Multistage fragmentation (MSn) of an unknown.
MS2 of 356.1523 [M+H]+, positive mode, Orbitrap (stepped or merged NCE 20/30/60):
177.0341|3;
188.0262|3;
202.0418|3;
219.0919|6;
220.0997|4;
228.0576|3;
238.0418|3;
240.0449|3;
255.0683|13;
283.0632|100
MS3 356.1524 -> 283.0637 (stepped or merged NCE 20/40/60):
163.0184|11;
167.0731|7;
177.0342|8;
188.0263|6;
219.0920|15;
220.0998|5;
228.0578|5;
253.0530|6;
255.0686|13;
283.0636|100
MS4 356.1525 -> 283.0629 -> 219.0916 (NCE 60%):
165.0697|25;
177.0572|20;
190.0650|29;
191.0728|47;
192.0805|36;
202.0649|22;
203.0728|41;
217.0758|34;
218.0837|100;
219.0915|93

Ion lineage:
C20H23ClN3O+ -(C4H11N)-> C16H12ClN2O+ -(CHClO)-> C15H11N2+
formula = C20H22ClN3O
class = Organoheterocyclic compounds > Quinolines and derivatives > Aminoquinolines and derivatives
smiles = N(CC)(CC)Cc1cc(Nc2ccnc3cc(Cl)ccc23)ccc1O
name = amodiaquine
